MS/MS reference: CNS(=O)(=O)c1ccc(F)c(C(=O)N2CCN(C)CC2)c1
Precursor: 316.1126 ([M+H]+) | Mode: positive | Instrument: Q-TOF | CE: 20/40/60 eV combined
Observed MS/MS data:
Dominant: m/z 123.025 [C7H4FO+],216.013 [C8H7FNO3S+],273.071 [C11H14FN2O3S+],316.113 [C13H19FN3O3S+]
Intermediate: m/z 93.014 [C6H2F+],94.022 [C6H3F+],95.029 [C6H4F+],122.017,139.019,179.075,186.986 [C7H4FO3S+],285.071 [C12H14FN2O3S+]
